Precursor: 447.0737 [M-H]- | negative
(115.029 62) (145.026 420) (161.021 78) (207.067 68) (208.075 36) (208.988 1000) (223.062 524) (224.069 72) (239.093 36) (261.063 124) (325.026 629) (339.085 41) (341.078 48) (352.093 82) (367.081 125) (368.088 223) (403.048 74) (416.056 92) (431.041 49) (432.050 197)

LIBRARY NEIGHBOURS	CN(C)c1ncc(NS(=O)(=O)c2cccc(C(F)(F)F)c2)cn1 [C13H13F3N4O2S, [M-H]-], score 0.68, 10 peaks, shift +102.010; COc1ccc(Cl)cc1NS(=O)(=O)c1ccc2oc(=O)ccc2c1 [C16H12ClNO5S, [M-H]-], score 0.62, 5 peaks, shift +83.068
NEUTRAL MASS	448.0817
FORMULA	C20H15F3N4O3S
FRAGMENTS	432.050 C19H11F3N4O3S-; 416.056 C19H11F3N4O2S-; 145.026 C7H4F3-
GROUPS	methoxy, aniline nitrogen, sulfonamide, benzene ring, imidazole, trifluoromethyl
SMILES	COc1ccc2nc(-c3ccc(NS(=O)(=O)c4cccc(C(F)(F)F)c4)cc3)cn2n1
INSTRUMENT	Orbitrap ID-X
COLLISION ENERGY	60% (normalized)
